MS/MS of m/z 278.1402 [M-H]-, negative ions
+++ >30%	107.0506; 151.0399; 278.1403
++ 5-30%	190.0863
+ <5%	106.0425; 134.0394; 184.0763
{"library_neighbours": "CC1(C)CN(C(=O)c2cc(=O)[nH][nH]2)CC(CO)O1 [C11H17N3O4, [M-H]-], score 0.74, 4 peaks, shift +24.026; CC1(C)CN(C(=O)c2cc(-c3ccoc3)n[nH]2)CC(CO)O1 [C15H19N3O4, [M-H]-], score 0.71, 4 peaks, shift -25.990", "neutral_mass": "279.1471", "candidate_formulas": "C15H21NO4 (+1.5 ppm), C16H22FNS (+6.4 ppm), C8H18FN7O3 (+7.0 ppm); 13 CHNOPSFCl formulas within 10 ppm", "formula": "C15H21NO4", "groups": "amide; phenol; methoxy; benzene ring; morpholine", "smiles": "COCC1CN(C(=O)c2cccc(C)c2O)CC(C)O1", "instrument": "Bruker timsTOF Pro 2", "collision_energy": "stepped 20/40/60 eV", "ccs": "164.2"}
